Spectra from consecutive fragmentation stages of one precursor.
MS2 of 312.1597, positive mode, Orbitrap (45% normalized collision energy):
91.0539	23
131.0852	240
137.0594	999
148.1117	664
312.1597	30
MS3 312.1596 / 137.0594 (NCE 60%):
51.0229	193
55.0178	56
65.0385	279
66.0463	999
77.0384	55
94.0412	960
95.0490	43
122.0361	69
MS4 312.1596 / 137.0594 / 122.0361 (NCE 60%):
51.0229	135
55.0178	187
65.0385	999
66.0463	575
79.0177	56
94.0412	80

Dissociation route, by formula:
C19H22NO3+, minus C11H13NO gives C8H9O2+, minus CH3 gives C7H6O2+
Adduct: [M+H]+
Formula: C19H21NO3
Smiles: COc1cc(CC(=O)N2CCC(c3ccccc3)C2)ccc1O
